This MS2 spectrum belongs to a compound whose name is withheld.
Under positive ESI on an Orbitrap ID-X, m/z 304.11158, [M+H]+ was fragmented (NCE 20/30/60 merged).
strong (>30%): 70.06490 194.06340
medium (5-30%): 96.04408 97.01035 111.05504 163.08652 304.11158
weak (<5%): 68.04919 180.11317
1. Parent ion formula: C15H18N3O2S+
2. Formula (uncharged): C15H17N3O2S
3. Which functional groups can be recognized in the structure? amide; pyrrolidine; thiophene
4. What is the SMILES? Cc1ccc(OC2CCN(C(=O)Cc3cccs3)C2)nn1
